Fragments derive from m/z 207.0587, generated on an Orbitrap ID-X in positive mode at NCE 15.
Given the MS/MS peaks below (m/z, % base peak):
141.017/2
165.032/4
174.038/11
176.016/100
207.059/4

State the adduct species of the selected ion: [M+H]+
Possible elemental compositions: C10H10N2OS (+0.2 ppm), C9H12ClFO2 (+2.1 ppm), C8H12FO3P (+3.0 ppm); 4 CHNOPSFCl formulas within 5 ppm
Give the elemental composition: C10H10N2OS
